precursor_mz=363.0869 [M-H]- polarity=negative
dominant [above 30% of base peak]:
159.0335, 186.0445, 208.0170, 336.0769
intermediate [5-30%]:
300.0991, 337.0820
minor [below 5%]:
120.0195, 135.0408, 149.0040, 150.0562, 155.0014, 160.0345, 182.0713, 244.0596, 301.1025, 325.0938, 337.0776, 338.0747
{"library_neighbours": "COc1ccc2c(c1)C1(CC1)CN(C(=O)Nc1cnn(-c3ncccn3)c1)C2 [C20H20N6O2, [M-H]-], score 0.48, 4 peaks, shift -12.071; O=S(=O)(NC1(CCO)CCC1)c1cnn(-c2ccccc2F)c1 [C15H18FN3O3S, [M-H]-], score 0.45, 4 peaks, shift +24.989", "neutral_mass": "364.0938", "formula": "C16H17ClN4O4", "fragments": "336.0769 C15H15ClN3O4-; 300.0991 C15H14N3O4-", "groups": "ester, amide, methoxy, benzene ring, aryl chloride", "smiles": "CNC(=O)CN(C)c1cnn(-c2ccc(C(=O)OC)cc2)c(=O)c1Cl", "instrument": "Bruker timsTOF Pro 2", "collision_energy": "stepped 20/40/60 eV", "ccs": "183.8"}
